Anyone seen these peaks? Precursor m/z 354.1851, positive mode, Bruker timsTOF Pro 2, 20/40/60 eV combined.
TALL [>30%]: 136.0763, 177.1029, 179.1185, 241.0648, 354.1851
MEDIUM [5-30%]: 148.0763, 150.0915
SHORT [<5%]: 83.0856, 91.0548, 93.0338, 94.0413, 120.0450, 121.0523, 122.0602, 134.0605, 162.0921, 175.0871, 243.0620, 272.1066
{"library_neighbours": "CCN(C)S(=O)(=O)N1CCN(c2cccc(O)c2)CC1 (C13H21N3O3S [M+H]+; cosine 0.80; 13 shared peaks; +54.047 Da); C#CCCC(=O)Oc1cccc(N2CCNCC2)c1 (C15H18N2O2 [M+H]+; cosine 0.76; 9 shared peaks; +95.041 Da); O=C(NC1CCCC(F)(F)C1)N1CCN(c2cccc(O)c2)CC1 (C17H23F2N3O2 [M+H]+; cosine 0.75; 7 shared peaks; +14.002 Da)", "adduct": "[M+H]+", "neutral_mass": "353.1773", "formula": "C17H27N3O3S", "fragments": "179.1185 C10H15N2O+, 177.1029 C10H13N2O+, 136.0763 C8H10NO+", "rdbe": "6", "smiles": "CN(C1CCCCC1)S(=O)(=O)N1CCN(c2cccc(O)c2)CC1"}
